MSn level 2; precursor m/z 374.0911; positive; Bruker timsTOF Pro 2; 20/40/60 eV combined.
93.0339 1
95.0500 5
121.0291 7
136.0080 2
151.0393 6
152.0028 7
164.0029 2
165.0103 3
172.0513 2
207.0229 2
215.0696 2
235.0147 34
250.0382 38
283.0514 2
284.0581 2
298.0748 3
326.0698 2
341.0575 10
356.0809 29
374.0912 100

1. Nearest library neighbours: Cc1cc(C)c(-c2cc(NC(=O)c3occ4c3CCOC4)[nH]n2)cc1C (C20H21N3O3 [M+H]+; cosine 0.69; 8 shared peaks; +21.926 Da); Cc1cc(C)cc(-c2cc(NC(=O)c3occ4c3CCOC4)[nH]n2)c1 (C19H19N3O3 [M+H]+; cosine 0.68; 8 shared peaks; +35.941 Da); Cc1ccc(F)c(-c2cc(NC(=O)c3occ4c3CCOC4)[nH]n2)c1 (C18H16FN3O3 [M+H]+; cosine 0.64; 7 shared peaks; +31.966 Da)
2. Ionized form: [M+H]+
3. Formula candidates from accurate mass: C14H17F2N5OS2 (-1.2 ppm), C18H16ClN3O4 (+2.4 ppm), C14H14F3N5O2S (+4.8 ppm), C11H19NO13 (-4.9 ppm), C8H19F4N5O3S2 (-7.3 ppm); 133 CHNOPSFCl formulas within 10 ppm
4. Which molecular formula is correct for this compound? C18H16ClN3O4
5. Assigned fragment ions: 356.0809 C18H15ClN3O3+; 341.0575 C17H12ClN3O3+; 250.0382 C11H9ClN3O2+; 151.0393 C8H7O3+; 121.0291 C7H5O2+
6. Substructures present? amide, methoxy, benzene ring, furan, pyrazole, aryl chloride
7. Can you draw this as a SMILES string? COc1ccc(Cl)cc1-c1cc(NC(=O)c2occ3c2CCOC3)[nH]n1
